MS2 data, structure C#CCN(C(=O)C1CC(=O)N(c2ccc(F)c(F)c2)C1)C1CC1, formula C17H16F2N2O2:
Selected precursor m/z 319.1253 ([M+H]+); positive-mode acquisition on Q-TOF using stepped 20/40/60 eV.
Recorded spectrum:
96.0810 47
113.0201 8
114.0279 20
115.0354 9
142.0469 100
178.0870 26
196.0573 11
319.1256 14
